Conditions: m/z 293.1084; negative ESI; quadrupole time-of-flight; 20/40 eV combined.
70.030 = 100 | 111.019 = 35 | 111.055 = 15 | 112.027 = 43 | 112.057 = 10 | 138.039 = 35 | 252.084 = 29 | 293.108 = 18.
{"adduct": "[M-H]-", "candidate_formulas": "C13H18N4O2S (+2.1 ppm), C8H19ClN8S (+5.0 ppm), C15H19ClN2O2 (+7.4 ppm); 31 CHNOPSFCl formulas within 10 ppm", "formula": "C13H18N4O2S", "precursor_ion": "C13H17N4O2S-", "smiles": "CCC(C)(NC(=O)Nc1c(C)noc1C)c1nccs1"}
